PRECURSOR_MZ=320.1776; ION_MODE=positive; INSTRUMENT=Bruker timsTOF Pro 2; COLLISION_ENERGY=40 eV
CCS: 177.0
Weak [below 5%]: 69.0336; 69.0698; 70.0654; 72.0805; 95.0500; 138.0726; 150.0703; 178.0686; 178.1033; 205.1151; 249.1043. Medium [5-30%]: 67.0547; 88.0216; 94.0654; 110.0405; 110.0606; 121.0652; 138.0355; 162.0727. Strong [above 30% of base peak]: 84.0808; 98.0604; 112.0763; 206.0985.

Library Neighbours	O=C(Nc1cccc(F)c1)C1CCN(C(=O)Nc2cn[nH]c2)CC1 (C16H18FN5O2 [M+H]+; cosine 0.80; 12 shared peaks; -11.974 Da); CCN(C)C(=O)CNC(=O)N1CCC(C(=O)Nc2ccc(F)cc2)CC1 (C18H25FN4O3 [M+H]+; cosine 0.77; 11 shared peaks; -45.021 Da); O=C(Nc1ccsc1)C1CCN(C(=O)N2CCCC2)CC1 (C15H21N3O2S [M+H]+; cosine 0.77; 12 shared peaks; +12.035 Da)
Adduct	[M+H]+
Formula	C17H22FN3O2
Diagnostic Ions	84.0808 = tetrahydropyridinium (piperidine type)
Smiles	O=C(Nc1ccc(F)cc1)C1CCN(C(=O)N2CCCC2)CC1
